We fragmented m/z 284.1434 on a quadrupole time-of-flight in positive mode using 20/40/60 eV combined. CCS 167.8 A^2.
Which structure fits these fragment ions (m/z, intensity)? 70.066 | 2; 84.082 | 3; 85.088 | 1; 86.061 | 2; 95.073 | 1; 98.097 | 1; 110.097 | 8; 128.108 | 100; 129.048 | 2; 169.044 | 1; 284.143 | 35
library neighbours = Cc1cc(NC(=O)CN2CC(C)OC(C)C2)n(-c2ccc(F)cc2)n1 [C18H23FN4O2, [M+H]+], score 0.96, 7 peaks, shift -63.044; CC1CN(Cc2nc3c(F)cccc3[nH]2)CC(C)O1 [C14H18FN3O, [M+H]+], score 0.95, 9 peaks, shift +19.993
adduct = [M+H]+
formula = C13H21N3O2S
fragments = 128.108 C7H14NO+, 110.097 C7H12N+
smiles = Cc1nc(NC(=O)CN2CC(C)OC(C)C2)sc1C
name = N-(4,5-dimethyl-1,3-thiazol-2-yl)-2-(2,6-dimethylmorpholin-4-yl)acetamide
